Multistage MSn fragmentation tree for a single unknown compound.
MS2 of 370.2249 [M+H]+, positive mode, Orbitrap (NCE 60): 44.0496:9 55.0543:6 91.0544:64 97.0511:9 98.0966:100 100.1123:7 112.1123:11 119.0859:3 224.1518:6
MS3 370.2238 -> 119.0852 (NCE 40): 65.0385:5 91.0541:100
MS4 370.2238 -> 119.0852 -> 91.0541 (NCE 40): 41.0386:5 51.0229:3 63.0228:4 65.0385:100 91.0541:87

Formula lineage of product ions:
C20H28N5O2+ -(C11H17N5O2)-> C9H11+ -(C2H4)-> C7H7+
Q: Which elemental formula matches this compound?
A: C20H27N5O2
Q: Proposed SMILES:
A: CCC(C(=O)Nc1ncn(CC(=O)N2CCCCCC2)n1)c1ccccc1
